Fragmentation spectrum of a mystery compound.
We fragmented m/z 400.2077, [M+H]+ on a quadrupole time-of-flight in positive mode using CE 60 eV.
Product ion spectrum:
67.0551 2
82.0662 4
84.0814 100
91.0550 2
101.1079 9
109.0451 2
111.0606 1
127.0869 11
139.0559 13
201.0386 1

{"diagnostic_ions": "84.0814 = tetrahydropyridinium (piperidine type)", "formula": "C19H30FN3O3S", "groups": "sulfone, tertiary amine, urea, benzene ring, piperidine, aryl fluoride", "smiles": "CC(NC(=O)NC1CCN(C(C)(C)C)CC1)c1ccc(S(C)(=O)=O)c(F)c1"}
